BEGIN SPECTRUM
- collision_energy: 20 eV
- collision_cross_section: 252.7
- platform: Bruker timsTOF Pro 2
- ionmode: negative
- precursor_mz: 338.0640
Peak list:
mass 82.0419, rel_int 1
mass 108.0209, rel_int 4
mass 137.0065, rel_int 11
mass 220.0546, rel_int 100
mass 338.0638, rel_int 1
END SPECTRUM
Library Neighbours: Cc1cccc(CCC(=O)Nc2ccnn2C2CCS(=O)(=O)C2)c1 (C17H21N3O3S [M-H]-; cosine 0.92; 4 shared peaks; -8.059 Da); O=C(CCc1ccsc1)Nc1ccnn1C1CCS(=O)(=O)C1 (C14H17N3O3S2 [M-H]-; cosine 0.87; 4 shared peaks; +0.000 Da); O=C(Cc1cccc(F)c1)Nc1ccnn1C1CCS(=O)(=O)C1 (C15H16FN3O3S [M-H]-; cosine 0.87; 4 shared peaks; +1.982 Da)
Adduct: [M-H]-
Candidate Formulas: C14H17N3O3S2 (+0.4 ppm), C14H14F5NOS (-1.0 ppm), C9H15FN5O6P (-9.2 ppm); 91 CHNOPSFCl formulas within 10 ppm
Formula: C14H17N3O3S2
Rdbe: 8
Smiles: Cc1ccc(CC(=O)Nc2ccnn2C2CCS(=O)(=O)C2)s1
